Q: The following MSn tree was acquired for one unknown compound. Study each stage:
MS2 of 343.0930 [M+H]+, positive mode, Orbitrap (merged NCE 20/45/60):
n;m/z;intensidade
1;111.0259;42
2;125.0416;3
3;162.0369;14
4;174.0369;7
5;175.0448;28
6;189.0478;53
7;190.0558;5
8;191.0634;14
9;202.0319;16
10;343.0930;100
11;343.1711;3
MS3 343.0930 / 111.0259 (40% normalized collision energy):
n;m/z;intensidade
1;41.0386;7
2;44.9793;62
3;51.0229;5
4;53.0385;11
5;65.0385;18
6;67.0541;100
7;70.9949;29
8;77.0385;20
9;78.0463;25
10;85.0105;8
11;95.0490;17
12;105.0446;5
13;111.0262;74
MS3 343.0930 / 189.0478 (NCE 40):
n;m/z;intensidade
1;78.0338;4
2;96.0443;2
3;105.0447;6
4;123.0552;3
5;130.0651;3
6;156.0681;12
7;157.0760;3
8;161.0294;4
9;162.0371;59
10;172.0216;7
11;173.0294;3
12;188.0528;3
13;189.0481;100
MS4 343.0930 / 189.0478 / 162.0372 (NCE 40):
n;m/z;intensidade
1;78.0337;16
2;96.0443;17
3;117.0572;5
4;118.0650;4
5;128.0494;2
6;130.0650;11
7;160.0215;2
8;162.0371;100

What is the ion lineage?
C18H19N2OS2+, minus C12H12N2OS gives C6H7S+
C18H19N2OS2+, minus C8H10OS gives C10H9N2S+, minus CHN gives C9H8NS+
Candidate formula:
C18H18N2OS2
What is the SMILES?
Cc1ccsc1CCC(=O)NCc1ccnc(-c2ccsc2)c1
